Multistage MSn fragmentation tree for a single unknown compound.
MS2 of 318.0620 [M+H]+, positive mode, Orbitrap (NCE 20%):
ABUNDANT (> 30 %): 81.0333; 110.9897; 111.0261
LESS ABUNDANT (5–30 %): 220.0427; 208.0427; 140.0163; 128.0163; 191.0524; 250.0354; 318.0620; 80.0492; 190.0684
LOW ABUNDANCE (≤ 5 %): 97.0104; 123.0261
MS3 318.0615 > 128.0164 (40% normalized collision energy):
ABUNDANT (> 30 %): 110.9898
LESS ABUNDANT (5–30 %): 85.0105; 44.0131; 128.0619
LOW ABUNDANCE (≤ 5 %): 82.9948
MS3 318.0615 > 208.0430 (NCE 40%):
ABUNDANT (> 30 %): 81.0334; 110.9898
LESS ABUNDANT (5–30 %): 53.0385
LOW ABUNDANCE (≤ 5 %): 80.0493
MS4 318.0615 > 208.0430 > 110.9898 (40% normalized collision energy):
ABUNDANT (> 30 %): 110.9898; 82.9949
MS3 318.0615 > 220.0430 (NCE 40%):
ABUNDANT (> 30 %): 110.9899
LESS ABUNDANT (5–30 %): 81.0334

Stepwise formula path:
C16H16NO2S2+ -(C11H10OS)-> C5H6NOS+
C16H16NO2S2+ -(C6H6S)-> C10H10NO2S+ -(C5H7NO)-> C5H3OS+
C16H16NO2S2+ -(C5H6S)-> C11H10NO2S+
{"formula": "C16H15NO2S2", "smiles": "O=C(c1cccs1)N(CCc1cccs1)Cc1ccoc1"}
